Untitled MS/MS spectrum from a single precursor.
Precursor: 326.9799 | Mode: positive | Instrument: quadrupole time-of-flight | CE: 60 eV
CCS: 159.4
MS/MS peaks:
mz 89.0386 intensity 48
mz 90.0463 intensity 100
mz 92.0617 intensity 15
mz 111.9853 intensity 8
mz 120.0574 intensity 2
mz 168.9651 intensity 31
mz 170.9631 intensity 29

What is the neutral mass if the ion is [M+H]+? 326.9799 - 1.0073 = 325.9726 Da.
The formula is C12H11BrN2O2S (+0.5 ppm, RDBE 8).
Explained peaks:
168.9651 C7H6Br+, loss of C5H6N2O2S
111.9853 C4H2NOS+, loss of C8H10BrNO
92.0617 C7H8+, loss of C5H4BrN2O2S
90.0463 C7H6+, loss of C5H6BrN2O2S
89.0386 C7H5+, loss of C5H7BrN2O2S
Fragment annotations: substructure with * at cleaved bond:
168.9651 *Cc1cccc(Br)c1*
111.9853 *C(=O)c1cscn1
The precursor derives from N-[(3-bromo-2-methoxyphenyl)methyl]-1,3-thiazole-4-carboxamide (C12H11BrN2O2S), SMILES COc1c(Br)cccc1CNC(=O)c1cscn1.
